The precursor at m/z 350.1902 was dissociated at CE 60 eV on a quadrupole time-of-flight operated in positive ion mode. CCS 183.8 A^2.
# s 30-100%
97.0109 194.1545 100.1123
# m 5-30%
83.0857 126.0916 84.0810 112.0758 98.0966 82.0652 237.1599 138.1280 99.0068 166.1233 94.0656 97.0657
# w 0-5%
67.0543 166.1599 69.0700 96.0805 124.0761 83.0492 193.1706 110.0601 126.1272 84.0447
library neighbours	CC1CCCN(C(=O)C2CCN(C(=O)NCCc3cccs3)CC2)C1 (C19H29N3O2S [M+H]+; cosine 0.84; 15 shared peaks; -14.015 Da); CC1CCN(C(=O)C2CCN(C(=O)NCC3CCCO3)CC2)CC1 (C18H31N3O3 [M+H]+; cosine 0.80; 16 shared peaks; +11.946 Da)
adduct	[M+H]+
formula	C18H27N3O2S
smiles	CC1CCN(C(=O)C2CCN(C(=O)NCc3ccsc3)CC2)CC1
name	4-(4-methylpiperidine-1-carbonyl)-N-[(thiophen-3-yl)methyl]piperidine-1-carboxamide
